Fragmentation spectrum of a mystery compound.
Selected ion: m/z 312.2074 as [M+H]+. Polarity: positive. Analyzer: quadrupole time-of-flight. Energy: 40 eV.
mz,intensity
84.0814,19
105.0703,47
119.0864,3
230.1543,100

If [M+H]+ is correct, the neutral compound is 312.2074 - 1.0073 = 311.2001 Da.
At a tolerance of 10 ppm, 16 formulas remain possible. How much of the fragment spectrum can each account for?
C19H25N3O +1.2 ppm, 100%
C14H25F4N3 +5.3 ppm, 71%
C12H22FN9 +6.1 ppm, 100%
The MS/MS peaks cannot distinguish C19H25N3O from C12H22FN9. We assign C19H25N3O (+1.2 ppm error, RDBE 9).
Consistent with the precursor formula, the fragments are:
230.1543 C15H20NO+, loss of C4H6N2
105.0703 C8H9+, loss of C11H17N3O
84.0814 C5H10N+, loss of C14H16N2O
Identified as 1-{2-[(2-methyl-1H-imidazol-1-yl)methyl]pyrrolidin-1-yl}-3-(2-methylphenyl)propan-1-one (C19H25N3O); SMILES: Cc1ccccc1CCC(=O)N1CCCC1Cn1ccnc1C
